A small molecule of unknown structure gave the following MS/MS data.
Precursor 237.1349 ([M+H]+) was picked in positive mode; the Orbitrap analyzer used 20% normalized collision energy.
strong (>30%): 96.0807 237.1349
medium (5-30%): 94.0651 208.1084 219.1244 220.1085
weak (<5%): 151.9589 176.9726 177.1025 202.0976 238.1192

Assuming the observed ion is [M+H]+, M is 237.1349 - 1.0073 = 236.1276 Da.
Candidates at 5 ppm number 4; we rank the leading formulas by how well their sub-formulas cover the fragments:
C11H16N4O2 +1.3 ppm, 93%
C8H17FN4O3 -3.6 ppm, 40%
C6H17ClN8 +4.9 ppm, 40%
Result: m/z 219.1244 explained (C11H15N4O+, C11H16N4O2); not explained (C6H17ClN8).
Fragment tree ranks C11H16N4O2 first (+1.3 ppm, RDBE 6).
Annotated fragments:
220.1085 C11H14N3O2+, loss of ammonia (H3N)
219.1244 C11H15N4O+, loss of water (H2O)
208.1084 C10H14N3O2+, loss of CH3N
96.0807 C6H10N+, loss of C5H7N3O2
94.0651 C6H8N+, loss of C5H9N3O2
Fragment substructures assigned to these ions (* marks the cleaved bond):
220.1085 *C(=O)c1cc2n(n1)CC1(CCNCC1)OC2
219.1244 *Cc1cc(C(N)=O)nn1CC1(*)CCNCC1
96.0807 *CC1(*)CCNCC1
94.0651 *CC1(*)CCNCC1
The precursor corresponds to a C11H16N4O2 species with structure C12(CCNCC1)Cn1nc(C(N)=O)cc1CO2.
